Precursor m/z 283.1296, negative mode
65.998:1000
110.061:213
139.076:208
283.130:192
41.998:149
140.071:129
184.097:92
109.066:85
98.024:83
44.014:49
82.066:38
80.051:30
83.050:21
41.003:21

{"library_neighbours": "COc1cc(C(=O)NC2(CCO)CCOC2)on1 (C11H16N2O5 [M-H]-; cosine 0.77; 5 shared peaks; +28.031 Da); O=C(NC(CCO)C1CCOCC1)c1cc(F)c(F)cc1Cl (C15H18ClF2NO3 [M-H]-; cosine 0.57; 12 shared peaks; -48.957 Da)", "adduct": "[M-H]-", "candidate_formulas": "C13H20N2O5 (-1.2 ppm), C19H18F2 (-2.7 ppm), C13H26ClFOS (-2.9 ppm), C14H21FN2OS (+3.6 ppm); 11 CHNOPSFCl formulas within 5 ppm", "formula": "C13H20N2O5", "groups": "amide, alcohol, methoxy", "smiles": "COc1cc(C(=O)NC(CCO)C2CCOCC2)on1", "instrument": "Orbitrap ID-X, MSn scans merged into one pseudo-MS2", "collision_energy": "merged NCE 20/30/40/60"}
